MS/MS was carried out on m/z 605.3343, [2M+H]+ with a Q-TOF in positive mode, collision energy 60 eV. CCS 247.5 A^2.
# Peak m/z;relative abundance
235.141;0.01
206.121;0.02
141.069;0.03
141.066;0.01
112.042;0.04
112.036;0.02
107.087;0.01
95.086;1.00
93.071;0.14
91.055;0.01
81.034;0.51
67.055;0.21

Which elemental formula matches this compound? C17H22N2O3. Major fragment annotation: 95.086 C7H11+, 81.034 C5H5O+, 67.055 C5H7+. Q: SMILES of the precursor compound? O=C(NC(C1CC1)C1CC1)C1CC(=O)N(Cc2ccco2)C1.
